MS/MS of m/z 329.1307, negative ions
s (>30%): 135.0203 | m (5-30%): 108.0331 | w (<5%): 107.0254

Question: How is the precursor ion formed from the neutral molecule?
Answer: [M-H]-
Question: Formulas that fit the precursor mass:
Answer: C18H19FN2O3 (0.0 ppm), C16H21F3N2S (+0.7 ppm), C14H18N8S (+1.4 ppm), C19H23O3P (-1.5 ppm); 30 CHNOPSFCl formulas within 5 ppm
Question: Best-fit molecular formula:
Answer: C18H19FN2O3
Question: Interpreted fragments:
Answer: 135.0203 C6H3N2O2-; 108.0331 C5H4N2O-; 107.0254 C5H3N2O-
Question: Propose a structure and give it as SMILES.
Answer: O=C(Nc1ccc(=O)n(Cc2cccc(F)c2)c1)C1CCCOC1
Question: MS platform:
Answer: Orbitrap ID-X
Question: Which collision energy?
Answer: 60% (normalized)
